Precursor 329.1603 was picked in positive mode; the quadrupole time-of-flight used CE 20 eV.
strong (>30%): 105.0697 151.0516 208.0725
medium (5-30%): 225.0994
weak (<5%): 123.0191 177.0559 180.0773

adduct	[M+H]+
formula	C17H20N4O3
smiles	CC(c1ccccc1)N(CC(N)=O)C(=O)c1cnn2c1OCCC2
